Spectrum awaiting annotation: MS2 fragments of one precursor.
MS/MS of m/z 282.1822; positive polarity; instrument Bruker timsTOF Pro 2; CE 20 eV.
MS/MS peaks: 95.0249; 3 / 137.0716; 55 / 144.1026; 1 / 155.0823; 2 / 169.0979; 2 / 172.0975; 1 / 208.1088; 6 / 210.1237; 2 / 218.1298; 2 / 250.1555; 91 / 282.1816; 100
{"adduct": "[M+H]+", "precursor_ion": "C14H24N3O3+", "formula": "C14H23N3O3", "smiles": "C1C(OC)CC(COC)N1C(=O)c1cn(C(C)C)cn1"}
